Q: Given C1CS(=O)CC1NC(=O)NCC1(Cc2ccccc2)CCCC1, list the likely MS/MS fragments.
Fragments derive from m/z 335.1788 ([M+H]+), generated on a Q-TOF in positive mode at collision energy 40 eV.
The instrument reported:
120.0486   100 = C4H10NOS+; 102.0380   94 = C4H8NS+; 91.0552   31 = C7H7+; 85.0118   30 = C4H5S+; 146.0278   21 = C5H8NO2S+; 103.0222   18 = C4H7OS+; 105.0710   5 = C8H9+; 92.0176   4 = C2H6NOS+; 95.0863   3 = C7H11+; 145.0436   2 = C5H9N2OS+
